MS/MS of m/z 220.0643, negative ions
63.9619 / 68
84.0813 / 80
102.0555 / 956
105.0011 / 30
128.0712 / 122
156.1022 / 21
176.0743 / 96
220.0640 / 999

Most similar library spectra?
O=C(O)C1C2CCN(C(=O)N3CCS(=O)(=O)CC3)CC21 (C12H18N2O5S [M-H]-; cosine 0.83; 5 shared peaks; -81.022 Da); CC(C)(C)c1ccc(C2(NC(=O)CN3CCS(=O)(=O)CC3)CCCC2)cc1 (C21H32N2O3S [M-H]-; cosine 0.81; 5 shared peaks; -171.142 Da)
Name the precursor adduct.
[M-H]-
Proposed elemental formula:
C8H15NO4S
Which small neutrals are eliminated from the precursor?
CO2 (carbon dioxide) to 176.0743
Structure, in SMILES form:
CC(C)(C(=O)O)N1CCS(=O)(=O)CC1
Instrument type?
Orbitrap ID-X
Collision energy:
NCE 20
